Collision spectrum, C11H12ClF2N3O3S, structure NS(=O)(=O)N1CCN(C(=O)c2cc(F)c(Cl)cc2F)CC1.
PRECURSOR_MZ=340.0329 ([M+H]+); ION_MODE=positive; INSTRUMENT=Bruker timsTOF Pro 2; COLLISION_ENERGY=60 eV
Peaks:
High, over 30%: 146.9810,174.9760 | Mid, 5 to 30%: 96.9841,112.0123,174.9879
CCS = 168.3
